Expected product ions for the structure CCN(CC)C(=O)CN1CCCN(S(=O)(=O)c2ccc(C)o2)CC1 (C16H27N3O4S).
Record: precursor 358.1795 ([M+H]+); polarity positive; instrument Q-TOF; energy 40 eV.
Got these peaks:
  82.065, 9
  95.050, 100
  97.029, 4
  97.077, 3
  111.092, 17
  112.100, 29
  135.092, 3
  144.996, 13
  202.054, 4
  214.054, 20
  257.096, 36
  259.094, 3
